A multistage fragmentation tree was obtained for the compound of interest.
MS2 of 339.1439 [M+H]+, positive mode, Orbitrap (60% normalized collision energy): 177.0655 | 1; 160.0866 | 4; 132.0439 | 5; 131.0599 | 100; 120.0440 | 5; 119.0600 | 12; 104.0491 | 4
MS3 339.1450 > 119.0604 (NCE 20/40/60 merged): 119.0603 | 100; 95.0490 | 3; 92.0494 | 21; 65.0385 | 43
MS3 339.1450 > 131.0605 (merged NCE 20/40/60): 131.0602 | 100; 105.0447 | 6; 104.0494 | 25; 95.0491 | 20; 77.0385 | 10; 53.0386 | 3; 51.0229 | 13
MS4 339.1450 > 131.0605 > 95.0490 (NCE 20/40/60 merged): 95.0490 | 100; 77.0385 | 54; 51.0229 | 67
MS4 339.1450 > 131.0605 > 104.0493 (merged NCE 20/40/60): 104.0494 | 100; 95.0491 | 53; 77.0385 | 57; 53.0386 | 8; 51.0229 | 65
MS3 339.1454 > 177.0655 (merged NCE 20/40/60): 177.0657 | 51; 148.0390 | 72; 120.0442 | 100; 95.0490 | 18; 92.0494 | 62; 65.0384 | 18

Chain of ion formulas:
C18H19N4O3+ -(C11H12N2O3)-> C7H7N2+
C18H19N4O3+ -(C10H12N2O3)-> C8H7N2+ -(CHN)-> C7H6N+
C18H19N4O3+ -(C9H10N2O)-> C9H9N2O2+
Best-fit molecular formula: C18H18N4O3. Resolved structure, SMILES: COC(=O)c1ccccc1NC(=O)CNCn1cnc2ccccc21.
